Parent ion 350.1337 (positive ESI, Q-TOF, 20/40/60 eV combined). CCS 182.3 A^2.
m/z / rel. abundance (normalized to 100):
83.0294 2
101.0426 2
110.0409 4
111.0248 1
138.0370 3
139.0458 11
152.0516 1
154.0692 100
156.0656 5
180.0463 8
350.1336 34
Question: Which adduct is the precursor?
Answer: [M+H]+
Question: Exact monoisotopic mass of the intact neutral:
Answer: 349.1260
Question: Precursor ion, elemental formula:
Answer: C17H21FN3O2S+
Question: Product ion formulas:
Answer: 180.0463 C9H7FNO2+; 110.0409 C6H5FN+
Question: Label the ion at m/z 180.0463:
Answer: C9H7FNO2+
Question: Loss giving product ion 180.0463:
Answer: C8H14N2S
Question: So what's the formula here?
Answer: C17H20FN3O2S
Question: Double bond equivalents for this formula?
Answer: 9
Question: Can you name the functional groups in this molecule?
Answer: amide, benzene ring, thiazole, aryl fluoride
Question: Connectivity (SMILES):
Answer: CCc1nc(CCNC(=O)c2cc(NC(C)=O)ccc2F)sc1C
